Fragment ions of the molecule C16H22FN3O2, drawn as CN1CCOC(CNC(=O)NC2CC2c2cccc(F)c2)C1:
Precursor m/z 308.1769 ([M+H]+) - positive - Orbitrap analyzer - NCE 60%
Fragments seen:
44.0493 20
58.0649 39
70.0648 49
72.0805 72
88.0754 62
102.0911 11
109.0446 14
112.0754 100
114.0911 77
115.0540 21
135.0603 26
157.0970 27
